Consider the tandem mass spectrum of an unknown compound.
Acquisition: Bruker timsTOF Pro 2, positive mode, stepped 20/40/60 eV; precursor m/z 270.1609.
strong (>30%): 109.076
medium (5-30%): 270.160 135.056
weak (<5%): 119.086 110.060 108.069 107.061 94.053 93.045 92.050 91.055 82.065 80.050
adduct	[M+H]+
neutral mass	269.1528
fragments	135.056 C7H7N2O+, 109.076 C6H9N2+, 108.069 C6H8N2+, 92.050 C6H6N+
formula	C16H19N3O
smiles	CCc1ccc(CNC(=O)Nc2ccncc2C)cc1
name	3-[(4-ethylphenyl)methyl]-1-(3-methylpyridin-4-yl)urea
